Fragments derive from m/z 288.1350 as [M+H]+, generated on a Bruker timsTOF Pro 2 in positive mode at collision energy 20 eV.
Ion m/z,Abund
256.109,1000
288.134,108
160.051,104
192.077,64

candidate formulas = C9H23Cl2N5O (-0.8 ppm), C15H17N3O3 (+2.5 ppm), C12H24ClF2NS (-3.1 ppm), C10H23FNO5P (-7.2 ppm), C8H14FN9O2 (+7.9 ppm); 27 CHNOPSFCl formulas within 10 ppm
formula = C15H17N3O3
precursor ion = C15H18N3O3+
fragments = 256.109 C14H14N3O2+, 192.077 C9H10N3O2+, 160.051 C8H6N3O+
smiles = COC(=O)c1cccc2[nH]c(NC(=O)C3CC(C)C3)nc12
